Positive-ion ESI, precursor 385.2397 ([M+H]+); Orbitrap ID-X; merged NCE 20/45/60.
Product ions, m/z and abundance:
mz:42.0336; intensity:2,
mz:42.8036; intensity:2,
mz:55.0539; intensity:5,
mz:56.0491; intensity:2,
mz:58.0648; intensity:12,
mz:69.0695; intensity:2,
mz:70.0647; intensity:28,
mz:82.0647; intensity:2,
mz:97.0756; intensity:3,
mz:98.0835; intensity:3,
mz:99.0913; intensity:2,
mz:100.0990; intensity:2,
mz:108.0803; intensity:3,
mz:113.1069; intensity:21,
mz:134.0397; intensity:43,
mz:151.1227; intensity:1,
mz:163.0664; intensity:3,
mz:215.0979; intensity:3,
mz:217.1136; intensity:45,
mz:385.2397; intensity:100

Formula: C22H29FN4O
Groups: tertiary amine; nitrile; benzene ring; piperidine; piperazine; aryl fluoride; alkyne
Smiles: CN1CCN(CC#CCOC2CCN(Cc3ccc(C#N)cc3F)CC2)CC1
